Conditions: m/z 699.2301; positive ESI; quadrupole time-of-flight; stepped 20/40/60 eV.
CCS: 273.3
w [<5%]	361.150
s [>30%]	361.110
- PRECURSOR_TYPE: [2M+Na]+
- From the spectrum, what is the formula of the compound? C18H18N4OS
- Assign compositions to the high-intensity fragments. 361.110 C18H18N4NaOS+
